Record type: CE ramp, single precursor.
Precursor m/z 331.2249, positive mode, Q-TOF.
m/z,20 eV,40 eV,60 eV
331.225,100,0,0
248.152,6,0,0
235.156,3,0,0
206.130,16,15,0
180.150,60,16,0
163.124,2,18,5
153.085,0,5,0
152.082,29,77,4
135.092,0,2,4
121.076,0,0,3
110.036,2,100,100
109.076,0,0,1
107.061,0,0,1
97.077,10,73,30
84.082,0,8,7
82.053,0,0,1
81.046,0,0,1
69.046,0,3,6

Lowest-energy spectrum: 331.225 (C17H27N6O+) on top. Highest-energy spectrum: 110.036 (C4H4N3O+) on top.
How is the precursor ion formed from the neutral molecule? [M+H]+
Assigned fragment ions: 206.130 C11H16N3O+, 180.150 C10H18N3+, 163.124 C10H15N2+, 152.082 C7H10N3O+, 110.036 C4H4N3O+, 97.077 C5H9N2+
Molecular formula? C17H26N6O
Inferred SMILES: CCn1ccnc1C1CCCCN1C(=O)c1cnn(C(C)C)c1N
